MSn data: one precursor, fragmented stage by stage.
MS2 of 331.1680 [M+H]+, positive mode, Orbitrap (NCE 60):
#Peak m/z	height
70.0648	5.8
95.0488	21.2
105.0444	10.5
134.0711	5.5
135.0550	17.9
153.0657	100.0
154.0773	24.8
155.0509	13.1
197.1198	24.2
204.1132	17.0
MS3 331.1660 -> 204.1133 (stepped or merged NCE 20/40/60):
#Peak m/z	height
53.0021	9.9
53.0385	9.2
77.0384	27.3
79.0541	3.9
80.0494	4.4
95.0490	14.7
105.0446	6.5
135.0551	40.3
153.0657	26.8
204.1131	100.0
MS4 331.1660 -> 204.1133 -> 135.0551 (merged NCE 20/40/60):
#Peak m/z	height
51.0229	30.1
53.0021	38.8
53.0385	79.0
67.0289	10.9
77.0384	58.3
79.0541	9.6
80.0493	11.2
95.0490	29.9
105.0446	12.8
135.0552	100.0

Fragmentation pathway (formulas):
C16H20FN6O+ -(C5H6FN3)-> C11H14N3O+ -(C4H7N)-> C7H7N2O+
Q: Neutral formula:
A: C16H19FN6O
Q: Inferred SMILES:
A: Cc1ncnc(N2CCN(C(=O)c3cc(C4CC4)[nH]n3)CC2)c1F
